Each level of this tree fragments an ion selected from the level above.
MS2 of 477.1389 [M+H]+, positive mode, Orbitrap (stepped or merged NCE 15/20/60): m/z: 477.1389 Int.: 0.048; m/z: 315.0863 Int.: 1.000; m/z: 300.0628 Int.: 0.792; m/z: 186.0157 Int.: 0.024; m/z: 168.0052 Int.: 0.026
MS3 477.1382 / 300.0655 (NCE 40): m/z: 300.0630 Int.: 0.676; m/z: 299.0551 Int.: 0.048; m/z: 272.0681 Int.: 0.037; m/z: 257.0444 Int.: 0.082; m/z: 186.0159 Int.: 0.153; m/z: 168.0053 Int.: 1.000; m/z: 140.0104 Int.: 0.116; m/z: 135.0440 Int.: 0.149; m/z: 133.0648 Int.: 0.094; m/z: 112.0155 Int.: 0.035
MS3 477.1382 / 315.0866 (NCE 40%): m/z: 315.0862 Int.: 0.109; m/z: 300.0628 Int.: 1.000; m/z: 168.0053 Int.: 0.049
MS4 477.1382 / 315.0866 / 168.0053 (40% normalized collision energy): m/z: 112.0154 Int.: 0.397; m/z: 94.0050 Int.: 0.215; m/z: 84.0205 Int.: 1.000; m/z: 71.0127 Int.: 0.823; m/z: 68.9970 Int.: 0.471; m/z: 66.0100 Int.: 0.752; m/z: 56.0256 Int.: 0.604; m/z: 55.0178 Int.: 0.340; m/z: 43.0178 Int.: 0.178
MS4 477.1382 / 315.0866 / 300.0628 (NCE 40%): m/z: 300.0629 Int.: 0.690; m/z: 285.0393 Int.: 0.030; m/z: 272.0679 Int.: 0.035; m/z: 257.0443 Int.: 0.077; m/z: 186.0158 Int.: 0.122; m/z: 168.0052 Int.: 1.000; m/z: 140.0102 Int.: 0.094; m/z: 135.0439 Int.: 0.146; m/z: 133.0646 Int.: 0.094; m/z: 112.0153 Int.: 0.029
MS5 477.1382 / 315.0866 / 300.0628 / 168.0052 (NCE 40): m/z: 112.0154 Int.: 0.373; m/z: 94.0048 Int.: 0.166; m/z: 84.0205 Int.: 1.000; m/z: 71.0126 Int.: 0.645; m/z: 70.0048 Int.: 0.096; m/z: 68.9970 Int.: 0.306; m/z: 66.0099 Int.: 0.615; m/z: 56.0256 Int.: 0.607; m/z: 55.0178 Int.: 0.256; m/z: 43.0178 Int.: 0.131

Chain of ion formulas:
C23H25O11+, minus C6H10O5 gives C17H15O6+, minus CH3 gives C16H12O6+
{"formula": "C23H24O11", "name": "linaroside", "smiles": "COc1ccc(-c2cc(=O)c3c(O)c(OC)c(OC4OC(CO)C(O)C(O)C4O)cc3o2)cc1", "reported_from": "Linaria sessilis, Linaria kokanica, among others"}
